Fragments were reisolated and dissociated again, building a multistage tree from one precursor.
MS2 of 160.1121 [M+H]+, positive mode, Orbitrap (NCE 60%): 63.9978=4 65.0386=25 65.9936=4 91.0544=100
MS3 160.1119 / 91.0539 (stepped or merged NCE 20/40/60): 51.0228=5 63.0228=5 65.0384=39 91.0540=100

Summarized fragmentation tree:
C11H14N+, minus C4H7N gives C7H7+
formula: C11H13N
class: Benzene and substituted derivatives / Phenylmethylamines
name: pargyline
smiles: C#CCN(C)Cc1ccccc1
